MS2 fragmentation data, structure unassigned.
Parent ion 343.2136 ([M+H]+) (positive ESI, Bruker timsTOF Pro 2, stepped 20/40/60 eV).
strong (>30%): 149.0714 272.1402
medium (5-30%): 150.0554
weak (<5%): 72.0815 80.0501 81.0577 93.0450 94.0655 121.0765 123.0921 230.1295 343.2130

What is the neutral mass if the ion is [M+H]+? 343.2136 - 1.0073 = 342.2063 Da.
Taking C19H26N4O2 from the 33 candidates at 10 ppm (+2.2 ppm error, RDBE 9).
How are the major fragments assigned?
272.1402 C15H18N3O2+, loss of pyrrolidine (C4H9N)
150.0554 C8H8NO2+, loss of C11H19N3
149.0714 C8H9N2O+, loss of C11H18N2O
123.0921 C7H11N2+, loss of C12H16N2O2
Fragment-to-structure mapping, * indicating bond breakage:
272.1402 *C(CNC(=O)c1c2c(nn1C)CCC2)c1ccc(C)o1
150.0554 *C(=O)NCC(*)c1ccc(C)o1
149.0714 *C(=O)c1c2c(nn1C)CCC2
123.0921 *c1c2c(nn1C)CCC2
Output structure Cc1ccc(C(CNC(=O)c2c3c(nn2C)CCC3)N2CCCC2)o1, formula C19H26N4O2.
